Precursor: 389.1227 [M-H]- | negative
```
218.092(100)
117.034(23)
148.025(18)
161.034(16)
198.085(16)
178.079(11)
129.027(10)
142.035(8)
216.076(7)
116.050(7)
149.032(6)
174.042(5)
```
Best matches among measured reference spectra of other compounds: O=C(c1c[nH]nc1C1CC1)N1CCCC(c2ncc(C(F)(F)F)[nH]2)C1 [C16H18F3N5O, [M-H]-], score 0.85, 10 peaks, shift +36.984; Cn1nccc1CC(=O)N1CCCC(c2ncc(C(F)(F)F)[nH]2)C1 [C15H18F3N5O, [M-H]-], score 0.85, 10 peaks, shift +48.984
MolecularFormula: C19H17F3N4O2
Substructures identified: amide, benzene ring, piperidine, imidazole, trifluoromethyl
Proposed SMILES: O=C(c1ocnc1-c1ccccc1)N1CCCC(c2ncc(C(F)(F)F)[nH]2)C1
Instrument: Bruker timsTOF Pro 2
Which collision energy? 60 eV
Collision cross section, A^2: 188.7
